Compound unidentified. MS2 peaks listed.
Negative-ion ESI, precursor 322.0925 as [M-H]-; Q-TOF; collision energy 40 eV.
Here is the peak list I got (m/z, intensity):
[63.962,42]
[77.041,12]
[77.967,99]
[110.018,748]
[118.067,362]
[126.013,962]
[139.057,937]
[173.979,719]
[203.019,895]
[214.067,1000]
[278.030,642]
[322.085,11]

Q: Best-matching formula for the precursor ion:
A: C16H17FNO3S-
Q: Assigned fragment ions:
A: 203.019 C8H8FO3S-, 139.057 C8H8FO-, 110.018 C6H3FO-
Q: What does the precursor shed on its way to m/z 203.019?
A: C8H9N
Q: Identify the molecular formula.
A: C16H18FNO3S
Q: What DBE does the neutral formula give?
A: 8
Q: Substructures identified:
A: sulfonamide, benzene ring, aryl fluoride
Q: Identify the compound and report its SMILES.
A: CCOc1cc(S(=O)(=O)NC(C)c2ccccc2)ccc1F
